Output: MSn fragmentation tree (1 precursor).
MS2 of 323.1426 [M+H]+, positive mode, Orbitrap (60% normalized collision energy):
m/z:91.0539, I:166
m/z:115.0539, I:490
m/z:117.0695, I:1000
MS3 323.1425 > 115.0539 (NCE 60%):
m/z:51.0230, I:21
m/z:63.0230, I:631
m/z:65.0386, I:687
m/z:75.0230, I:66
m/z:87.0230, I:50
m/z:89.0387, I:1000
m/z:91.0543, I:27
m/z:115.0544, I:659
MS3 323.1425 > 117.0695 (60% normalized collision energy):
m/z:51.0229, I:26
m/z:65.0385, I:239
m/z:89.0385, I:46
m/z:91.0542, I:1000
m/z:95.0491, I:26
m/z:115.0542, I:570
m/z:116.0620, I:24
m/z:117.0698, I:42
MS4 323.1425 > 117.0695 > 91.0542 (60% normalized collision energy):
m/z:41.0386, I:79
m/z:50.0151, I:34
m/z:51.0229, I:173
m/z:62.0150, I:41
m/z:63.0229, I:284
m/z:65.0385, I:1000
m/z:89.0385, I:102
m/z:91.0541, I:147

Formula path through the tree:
C16H23N2O3S+ -(C7H16N2O3S)-> C9H7+
C16H23N2O3S+ -(C7H14N2O3S)-> C9H9+ -(C2H2)-> C7H7+
Molecular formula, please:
C16H22N2O3S
Suggested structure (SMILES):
CCS(=O)(=O)N1CCN(C(=O)C2(c3ccccc3)CC2)CC1
